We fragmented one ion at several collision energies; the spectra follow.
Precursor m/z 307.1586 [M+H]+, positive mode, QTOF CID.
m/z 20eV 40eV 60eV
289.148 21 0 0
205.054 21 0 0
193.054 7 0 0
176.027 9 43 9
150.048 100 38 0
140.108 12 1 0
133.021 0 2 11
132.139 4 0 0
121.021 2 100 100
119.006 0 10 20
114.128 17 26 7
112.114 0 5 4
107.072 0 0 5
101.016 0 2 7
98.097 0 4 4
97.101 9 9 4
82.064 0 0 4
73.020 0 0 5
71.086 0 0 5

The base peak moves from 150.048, C4H6F2N3O+, at the lowest energy to 121.021, C3H3F2N2O+, at the highest.
- Fragment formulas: 289.148 C12H19F2N4O2+, 205.054 C6H7F2N4O2+, 176.027 C5H4F2N3O2+, 150.048 C4H6F2N3O+, 140.108 C8H14NO+, 133.021 C4H3F2N2O+, 121.021 C3H3F2N2O+, 119.006 C3HF2N2O+
- Formula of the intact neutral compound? C12H20F2N4O3
- Report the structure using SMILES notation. CCC(CC)C(O)CNC(=O)NCc1nc(C(F)F)no1
